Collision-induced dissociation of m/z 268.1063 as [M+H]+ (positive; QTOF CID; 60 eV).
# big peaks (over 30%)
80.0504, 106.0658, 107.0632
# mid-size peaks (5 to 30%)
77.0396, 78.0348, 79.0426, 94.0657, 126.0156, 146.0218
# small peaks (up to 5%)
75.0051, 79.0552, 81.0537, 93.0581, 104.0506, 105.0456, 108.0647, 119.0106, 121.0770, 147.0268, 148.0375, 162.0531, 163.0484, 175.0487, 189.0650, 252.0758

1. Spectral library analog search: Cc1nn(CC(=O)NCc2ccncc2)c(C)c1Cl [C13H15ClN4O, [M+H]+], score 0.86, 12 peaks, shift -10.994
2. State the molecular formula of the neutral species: C13H12F3N3
3. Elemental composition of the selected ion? C13H13F3N3+
4. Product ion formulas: 106.0658 C7H8N+; 80.0504 C5H6N+; 79.0426 C5H5N+
5. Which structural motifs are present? pyridine, trifluoromethyl
6. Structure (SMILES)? CC(Nc1ccc(C(F)(F)F)cn1)c1ccncc1
7. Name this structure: N-[1-(pyridin-4-yl)ethyl]-5-(trifluoromethyl)pyridin-2-amine
